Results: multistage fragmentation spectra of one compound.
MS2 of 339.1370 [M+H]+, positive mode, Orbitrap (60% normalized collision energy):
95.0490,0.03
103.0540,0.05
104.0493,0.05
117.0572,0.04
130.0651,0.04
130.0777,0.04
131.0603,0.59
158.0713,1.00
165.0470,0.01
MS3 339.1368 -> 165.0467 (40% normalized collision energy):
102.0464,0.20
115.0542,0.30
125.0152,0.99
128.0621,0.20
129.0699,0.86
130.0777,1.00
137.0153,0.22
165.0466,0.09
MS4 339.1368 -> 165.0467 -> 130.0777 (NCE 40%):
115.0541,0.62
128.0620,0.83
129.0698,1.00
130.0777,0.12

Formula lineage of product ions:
C19H20ClN4+ -(C9H10N4)-> C10H10Cl+ -(Cl)-> C10H10+
Best-fit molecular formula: C19H19ClN4
Resolved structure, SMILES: Clc1cccc(C2(CNC(c3ccccc3)c3ncn[nH]3)CC2)c1
Name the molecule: {[1-(3-chlorophenyl)cyclopropyl]methyl}[phenyl(4H-1,2,4-triazol-3-yl)methyl]amine
